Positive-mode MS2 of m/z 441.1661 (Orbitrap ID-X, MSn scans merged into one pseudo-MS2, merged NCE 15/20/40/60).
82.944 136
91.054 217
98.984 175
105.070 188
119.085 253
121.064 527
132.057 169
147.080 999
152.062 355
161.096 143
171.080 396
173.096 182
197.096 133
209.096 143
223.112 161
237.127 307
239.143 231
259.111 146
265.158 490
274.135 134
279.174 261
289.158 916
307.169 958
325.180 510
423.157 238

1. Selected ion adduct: [M+H]+
2. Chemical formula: C21H29O8P
3. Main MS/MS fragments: 307.169 C21H23O2+, 289.158 C21H21O+, 147.080 C10H11O+
4. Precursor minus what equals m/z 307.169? H7O6P
5. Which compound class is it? Steroids and steroid derivatives / Pregnane steroids
6. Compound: Prednisolone phosphate
7. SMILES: CC12C=CC(=O)C=C1CCC1C2C(O)CC2(C)C1CCC2(O)C(=O)COP(=O)(O)O
